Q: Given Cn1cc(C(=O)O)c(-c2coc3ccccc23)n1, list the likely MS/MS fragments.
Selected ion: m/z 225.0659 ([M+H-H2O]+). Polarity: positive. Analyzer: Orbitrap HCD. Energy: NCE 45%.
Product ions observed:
strong (>30%): 42.0336 96.0440 155.0486 156.0440 165.0656 197.0704 [C12H9N2O+] 225.0658 [C13H9N2O2+]
medium (5-30%): 115.0539 119.0599 120.0439 130.0284 146.0596 147.0551 169.0759 [C11H9N2+] 170.0594
